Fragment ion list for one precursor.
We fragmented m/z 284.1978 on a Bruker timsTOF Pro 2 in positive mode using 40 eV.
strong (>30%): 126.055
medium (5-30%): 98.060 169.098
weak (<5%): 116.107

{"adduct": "[M+H]+", "formula": "C14H25N3O3", "smiles": "CN1CC(C(=O)NCCN2CCOCC2(C)C)CC1=O"}
